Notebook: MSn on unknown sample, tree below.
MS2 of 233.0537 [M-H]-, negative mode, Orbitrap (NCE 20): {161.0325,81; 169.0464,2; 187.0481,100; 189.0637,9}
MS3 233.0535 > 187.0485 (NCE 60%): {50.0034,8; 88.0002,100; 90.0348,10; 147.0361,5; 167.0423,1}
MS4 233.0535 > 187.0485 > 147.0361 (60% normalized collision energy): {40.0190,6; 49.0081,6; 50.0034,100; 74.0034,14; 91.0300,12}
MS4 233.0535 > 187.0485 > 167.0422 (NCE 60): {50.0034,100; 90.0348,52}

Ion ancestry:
C9H8F3N2O2- -(CH2O2)-> C8H6F3N2- -(F2H2)-> C8H4FN2-
C9H8F3N2O2- -(CH2O2)-> C8H6F3N2- -(FH)-> C8H5F2N2-
Formula: C9H9F3N2O2
Smiles: O=C(O)C1CCCn2cc(C(F)(F)F)nc21
